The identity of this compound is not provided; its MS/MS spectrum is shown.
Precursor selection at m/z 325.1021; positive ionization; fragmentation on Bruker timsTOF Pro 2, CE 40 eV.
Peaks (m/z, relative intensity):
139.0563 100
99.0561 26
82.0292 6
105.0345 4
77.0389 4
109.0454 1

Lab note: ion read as [M+H]+, so M = 325.1021 - 1.0073 = 324.0948 Da.
Mass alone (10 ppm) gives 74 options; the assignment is C15H17FN2O3S, error +1.3 ppm, RDBE 8.
Subformula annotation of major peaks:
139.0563 C8H8FO+, loss of C7H10N2O2S
99.0561 C4H7N2O+, loss of C11H11FO2S
82.0292 C4H4NO+, loss of C11H14FNO2S
77.0389 C6H5+, loss of C9H13FN2O3S; phenyl
Which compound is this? 2-{[(3-fluoro-4-methoxyphenyl)methyl]sulfanyl}-N-(3-methyl-1,2-oxazol-5-yl)propanamide, C15H17FN2O3S, SMILES COc1ccc(CSC(C)C(=O)Nc2cc(C)no2)cc1F.
